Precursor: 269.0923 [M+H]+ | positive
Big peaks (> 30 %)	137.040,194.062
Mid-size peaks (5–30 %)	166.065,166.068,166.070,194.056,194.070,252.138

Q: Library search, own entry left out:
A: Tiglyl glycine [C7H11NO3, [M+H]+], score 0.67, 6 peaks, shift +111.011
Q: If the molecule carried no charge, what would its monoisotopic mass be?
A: 268.0859
Q: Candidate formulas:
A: C7H14ClFN6O2 (-0.2 ppm), C12H13FN2O4 (-3.4 ppm), C9H13N6O2P (+4.7 ppm), C13H9FN6 (-8.4 ppm), C9H17ClN2O5 (+9.0 ppm); 30 CHNOPSFCl formulas within 10 ppm
Q: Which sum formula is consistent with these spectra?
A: C12H13FN2O4
Q: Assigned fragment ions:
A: 194.062 C10H9FNO2+; 137.040 C8H6FO+
Q: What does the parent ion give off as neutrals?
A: C2H5NO2 (glycine) to 194.062
Q: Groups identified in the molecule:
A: carboxylic acid; amide; benzene ring; aryl fluoride
Q: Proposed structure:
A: Cc1ccc(F)c(C(=O)NCC(=O)NCC(=O)O)c1
Q: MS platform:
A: Bruker timsTOF Pro 2
Q: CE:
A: 20 eV
